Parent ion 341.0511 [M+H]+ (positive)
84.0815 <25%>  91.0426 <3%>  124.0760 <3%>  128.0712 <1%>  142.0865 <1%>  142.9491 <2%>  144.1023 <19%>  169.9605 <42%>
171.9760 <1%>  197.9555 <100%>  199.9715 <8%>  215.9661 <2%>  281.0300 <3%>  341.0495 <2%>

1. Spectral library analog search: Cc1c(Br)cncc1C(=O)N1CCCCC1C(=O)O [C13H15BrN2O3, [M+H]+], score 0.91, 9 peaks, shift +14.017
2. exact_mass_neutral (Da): 340.0423
3. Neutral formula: C14H17BrN2O3
4. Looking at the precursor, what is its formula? C14H18BrN2O3+
5. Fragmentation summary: 197.9555 C7H5BrNO+, 169.9605 C6H5BrN+, 84.0815 C5H10N+
6. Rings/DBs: 7
7. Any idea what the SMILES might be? Cc1c(Br)cncc1C(=O)N1CCCCC1CC(=O)O
8. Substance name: 2-[1-(5-bromo-4-methylpyridine-3-carbonyl)piperidin-2-yl]acetic acid
9. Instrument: Bruker timsTOF Pro 2
10. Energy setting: 40 eV
